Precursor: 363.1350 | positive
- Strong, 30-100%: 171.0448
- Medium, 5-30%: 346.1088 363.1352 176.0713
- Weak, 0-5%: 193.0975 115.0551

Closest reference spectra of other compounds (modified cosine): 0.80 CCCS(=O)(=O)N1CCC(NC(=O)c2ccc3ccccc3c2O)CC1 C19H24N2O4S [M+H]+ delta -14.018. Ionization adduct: [M+H]+. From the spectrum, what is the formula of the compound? C21H18N2O4. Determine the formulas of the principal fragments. 346.1088 C21H16NO4+; 176.0713 C10H10NO2+; 171.0448 C11H7O2+. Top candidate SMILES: c1(N2CCOC2=O)cccc(CNC(=O)c2cc3ccccc3cc2O)c1. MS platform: Bruker timsTOF Pro 2. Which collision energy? 20 eV. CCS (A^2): 184.6.
